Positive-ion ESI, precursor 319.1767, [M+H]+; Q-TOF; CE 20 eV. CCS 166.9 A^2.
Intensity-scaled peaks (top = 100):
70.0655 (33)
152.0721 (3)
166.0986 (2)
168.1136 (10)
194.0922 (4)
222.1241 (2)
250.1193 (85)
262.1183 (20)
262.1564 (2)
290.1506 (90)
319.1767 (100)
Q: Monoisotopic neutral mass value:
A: 318.1692
Q: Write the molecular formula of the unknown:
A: C16H22N4O3
Q: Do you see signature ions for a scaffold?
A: 70.0655 = pyrrolinium (proline/pyrrolidine immonium)
Q: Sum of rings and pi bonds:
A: 8
Q: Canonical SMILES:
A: Cc1noc(C2CCN(C(=O)C3CC(=O)N(C4CC4)C3)CC2)n1
